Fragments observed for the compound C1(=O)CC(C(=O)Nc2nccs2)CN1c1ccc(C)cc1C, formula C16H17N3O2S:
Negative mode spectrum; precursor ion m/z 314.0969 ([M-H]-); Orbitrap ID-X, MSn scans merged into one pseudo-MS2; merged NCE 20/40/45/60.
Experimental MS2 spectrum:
# Tall (> 30 %)
41.9983 [CNO-],174.0923 [C11H12NO-],181.0075 [C7H5N2O2S-],202.0871 [C12H12NO2-],256.1088,314.0962 [C16H16N3O2S-]
# Medium (5–30 %)
123.0200 [C5H3N2O2-],156.0818 [C11H10N-]
